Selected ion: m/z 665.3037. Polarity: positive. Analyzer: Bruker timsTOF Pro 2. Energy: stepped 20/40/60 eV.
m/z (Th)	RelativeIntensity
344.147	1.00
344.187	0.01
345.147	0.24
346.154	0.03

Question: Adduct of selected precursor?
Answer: [2M+Na]+
Question: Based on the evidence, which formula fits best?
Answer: C17H23NO5
Question: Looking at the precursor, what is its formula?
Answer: C34H46N2NaO10+
